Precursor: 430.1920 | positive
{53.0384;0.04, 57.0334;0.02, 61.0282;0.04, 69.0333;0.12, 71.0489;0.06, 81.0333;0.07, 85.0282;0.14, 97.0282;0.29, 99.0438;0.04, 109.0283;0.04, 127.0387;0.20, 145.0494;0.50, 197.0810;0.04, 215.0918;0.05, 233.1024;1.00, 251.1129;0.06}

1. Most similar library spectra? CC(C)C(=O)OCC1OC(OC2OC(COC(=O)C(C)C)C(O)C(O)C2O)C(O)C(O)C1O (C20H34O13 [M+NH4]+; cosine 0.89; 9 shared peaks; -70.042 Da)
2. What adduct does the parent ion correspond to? [M+NH4]+
3. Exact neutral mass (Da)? 412.1581
4. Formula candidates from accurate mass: C16H28O12 (+0.2 ppm), C13H28F3N2O7P (-1.1 ppm), C13H20F4N8O3 (-3.1 ppm); 76 CHNOPSFCl formulas within 5 ppm
5. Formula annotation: C16H28O12
6. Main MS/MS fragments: 233.1024 C10H17O6+; 145.0494 C6H9O4+; 127.0387 C6H7O3+; 97.0282 C5H5O2+; 85.0282 C4H5O2+
7. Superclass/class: Organic oxygen compounds > Organooxygen compounds > Carbohydrates and carbohydrate conjugates
8. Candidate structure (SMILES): CC(C)C(=O)OC1C(O)C(CO)OC(OC2OC(CO)C(O)C(O)C2O)C1O
9. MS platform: Orbitrap ID-X
10. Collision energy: merged NCE 15/20/60
